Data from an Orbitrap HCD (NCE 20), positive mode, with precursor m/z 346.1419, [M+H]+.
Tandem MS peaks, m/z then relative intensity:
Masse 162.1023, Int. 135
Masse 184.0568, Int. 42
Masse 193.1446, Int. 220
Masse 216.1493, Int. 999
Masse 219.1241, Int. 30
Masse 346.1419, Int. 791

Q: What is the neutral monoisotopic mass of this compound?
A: 345.1356
Q: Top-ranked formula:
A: C17H20ClN5O
Q: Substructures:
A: piperidine, pyrimidine, aryl chloride
Q: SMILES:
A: Clc1cnc(OC2CCN(c3ncnc4c3CCCC4)CC2)nc1
Q: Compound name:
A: 4-{4-[(5-chloropyrimidin-2-yl)oxy]piperidin-1-yl}-5,6,7,8-tetrahydroquinazoline
